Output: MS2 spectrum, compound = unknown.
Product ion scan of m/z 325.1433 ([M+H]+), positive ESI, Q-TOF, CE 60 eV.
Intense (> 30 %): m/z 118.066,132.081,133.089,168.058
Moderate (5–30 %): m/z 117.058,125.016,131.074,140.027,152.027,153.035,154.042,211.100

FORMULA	C15H21ClN4O2
SMILES	Cc1c(Cl)cccc1N1CCN(C(=O)C(C)NC(N)=O)CC1
